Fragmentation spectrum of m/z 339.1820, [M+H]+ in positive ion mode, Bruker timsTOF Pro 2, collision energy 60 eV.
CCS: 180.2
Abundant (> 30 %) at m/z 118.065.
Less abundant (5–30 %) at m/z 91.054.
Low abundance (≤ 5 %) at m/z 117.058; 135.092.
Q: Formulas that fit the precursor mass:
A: C12H22N10S (-0.7 ppm), C19H22N4O2 (+1.3 ppm), C19H30OS2 (+2.7 ppm), C11H27ClN8S (-6.1 ppm), C12H27N4O5P (+8.3 ppm); 39 CHNOPSFCl formulas within 10 ppm
Q: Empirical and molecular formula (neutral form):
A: C19H22N4O2
Q: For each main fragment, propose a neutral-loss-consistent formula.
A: 118.065 C8H8N+, 91.054 C7H7+
Q: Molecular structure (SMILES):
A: CC(=O)N1c2ccccc2CC1C(=O)N1CCCC1c1cnn(C)c1
